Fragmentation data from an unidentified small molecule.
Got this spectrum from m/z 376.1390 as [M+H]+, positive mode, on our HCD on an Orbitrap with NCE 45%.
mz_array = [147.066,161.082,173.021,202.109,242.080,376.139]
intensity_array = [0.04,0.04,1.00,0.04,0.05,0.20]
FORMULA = C18H16F3N5O
SMILES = O=C(c1ccc(C(F)(F)F)cc1)N1CCN(c2nnc3ccccn23)CC1
NAME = 1-{[1,2,4]TRIAZOLO[4,3-A]PYRIDIN-3-YL}-4-[4-(TRIFLUOROMETHYL)BENZOYL]PIPERAZINE
